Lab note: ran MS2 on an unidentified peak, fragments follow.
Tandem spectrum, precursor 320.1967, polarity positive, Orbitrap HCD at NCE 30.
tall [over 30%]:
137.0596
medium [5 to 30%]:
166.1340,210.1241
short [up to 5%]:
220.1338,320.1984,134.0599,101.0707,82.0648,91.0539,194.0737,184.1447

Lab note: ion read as [M+H]+, so M = 320.1967 - 1.0073 = 319.1894 Da.
Considering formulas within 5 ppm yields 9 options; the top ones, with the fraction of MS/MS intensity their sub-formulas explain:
C17H25N3O3 -0.5 ppm, 99%
C11H26N7O2P +2.7 ppm, 98%
C10H22FN9O2 +4.3 ppm, 98%
Top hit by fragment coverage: C17H25N3O3 [-0.5 ppm, RDBE 7]
Interpretation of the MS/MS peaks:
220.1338 C13H18NO2+, loss of C4H8N2O
210.1241 C10H16N3O2+, loss of C7H10O
166.1340 C9H16N3+, loss of C8H10O3
137.0596 C8H9O2+, loss of C9H17N3O
Fragments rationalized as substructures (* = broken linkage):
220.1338 *C1CCN(C(=O)c2ccoc2CCC)CC1
210.1241 *C(=O)N1CCC(N2CCCNC2=O)CC1
137.0596 *C(=O)c1ccoc1CCC
Formula C17H25N3O3 - structure CCCc1occc1C(=O)N1CCC(N2CCCNC2=O)CC1.
